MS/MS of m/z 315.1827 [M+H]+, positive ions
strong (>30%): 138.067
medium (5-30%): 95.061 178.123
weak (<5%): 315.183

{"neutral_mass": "314.1743", "formula": "C17H22N4O2", "rdbe": "9", "smiles": "Cn1ccnc1CNC(=O)N1CCOC(Cc2ccccc2)C1", "instrument": "Bruker timsTOF Pro 2", "collision_energy": "20 eV", "ccs": "177.7"}
